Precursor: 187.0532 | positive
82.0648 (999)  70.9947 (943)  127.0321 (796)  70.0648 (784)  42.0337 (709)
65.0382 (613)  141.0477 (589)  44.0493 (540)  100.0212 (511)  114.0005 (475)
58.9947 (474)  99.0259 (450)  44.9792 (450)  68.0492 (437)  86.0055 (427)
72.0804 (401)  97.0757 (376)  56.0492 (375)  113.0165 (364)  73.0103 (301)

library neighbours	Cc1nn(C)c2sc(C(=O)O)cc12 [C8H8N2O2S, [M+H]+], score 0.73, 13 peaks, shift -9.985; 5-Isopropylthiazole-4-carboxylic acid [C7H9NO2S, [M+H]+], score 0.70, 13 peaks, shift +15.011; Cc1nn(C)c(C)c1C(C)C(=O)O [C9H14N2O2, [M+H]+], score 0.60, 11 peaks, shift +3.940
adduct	[M+H]+
formula	C7H10N2O2S
precursor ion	C7H11N2O2S+
fragments	141.0477 C6H9N2S+, 127.0321 C5H7N2S+, 114.0005 C4H4NOS+, 100.0212 C4H6NS+, 70.0648 C4H8N+, 68.0492 C4H6N+, 44.0493 C2H6N+, 42.0337 C2H4N+
smiles	CN(C)C(C(=O)O)c1cscn1
instrument	Orbitrap ID-X
collision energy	60% (normalized)
